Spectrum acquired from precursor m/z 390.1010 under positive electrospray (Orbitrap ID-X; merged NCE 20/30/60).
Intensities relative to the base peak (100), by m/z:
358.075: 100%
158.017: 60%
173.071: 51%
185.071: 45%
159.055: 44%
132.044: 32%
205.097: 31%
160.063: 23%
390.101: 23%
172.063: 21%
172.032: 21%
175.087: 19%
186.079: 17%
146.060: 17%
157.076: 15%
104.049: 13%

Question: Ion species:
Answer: [M+H]+
Question: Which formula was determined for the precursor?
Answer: C19H18ClFN3O3+
Question: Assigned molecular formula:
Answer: C19H17ClFN3O3
Question: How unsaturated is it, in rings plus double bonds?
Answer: 12
Question: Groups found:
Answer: lactam; methoxy; aniline nitrogen; benzene ring; aryl fluoride; aryl chloride
Question: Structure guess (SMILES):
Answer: COCc1nc2cc(NC3CCN(c4ccc(F)c(Cl)c4)C3=O)ccc2o1
